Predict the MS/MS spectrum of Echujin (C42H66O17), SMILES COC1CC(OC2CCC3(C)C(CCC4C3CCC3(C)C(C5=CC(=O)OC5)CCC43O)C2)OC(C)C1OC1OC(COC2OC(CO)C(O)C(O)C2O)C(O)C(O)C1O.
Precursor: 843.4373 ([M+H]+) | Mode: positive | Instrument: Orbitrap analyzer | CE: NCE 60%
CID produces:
strong (>30%): 85.0282 [C4H5O2+] 69.0332 [C4H5O+] 95.0489 [C6H7O+] 97.0281 [C5H5O2+]
medium (5-30%): 67.0541 [C5H7+] 113.0596 [C6H9O2+]
